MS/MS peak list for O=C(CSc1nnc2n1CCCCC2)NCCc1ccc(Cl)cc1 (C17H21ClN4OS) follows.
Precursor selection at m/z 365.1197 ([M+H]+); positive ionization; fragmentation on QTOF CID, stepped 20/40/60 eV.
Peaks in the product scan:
M/Z	I %	ion
96.081	24.9
103.055	6.7	C8H7+
138.103	2.1	C7H12N3+
139.031	7.0	C8H8Cl+
168.059	2.4	C7H10N3S+
182.075	35.1	C8H12N3S+
210.070	100.0	C9H12N3OS+
365.120	46.4	C17H22ClN4OS+
